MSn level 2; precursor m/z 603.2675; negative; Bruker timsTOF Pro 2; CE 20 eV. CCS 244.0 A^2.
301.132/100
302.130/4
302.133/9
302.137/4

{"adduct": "[2M-H]-", "neutral_mass": "302.1379", "formula": "C15H18N4O3", "fragments": "301.132 C15H17N4O3-"}
